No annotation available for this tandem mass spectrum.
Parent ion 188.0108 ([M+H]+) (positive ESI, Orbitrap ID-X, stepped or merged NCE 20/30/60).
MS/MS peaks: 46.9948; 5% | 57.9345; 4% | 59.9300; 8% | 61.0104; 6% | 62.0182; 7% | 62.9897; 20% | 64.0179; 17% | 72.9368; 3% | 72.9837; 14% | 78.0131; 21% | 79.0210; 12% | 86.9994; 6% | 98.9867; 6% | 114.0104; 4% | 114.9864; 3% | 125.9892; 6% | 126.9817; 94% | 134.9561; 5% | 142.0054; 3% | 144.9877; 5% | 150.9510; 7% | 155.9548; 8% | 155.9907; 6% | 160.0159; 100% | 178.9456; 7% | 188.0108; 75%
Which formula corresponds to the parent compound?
C7H6ClNO3
Any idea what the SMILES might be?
Clc1ccc(OC)nc1C(=O)O
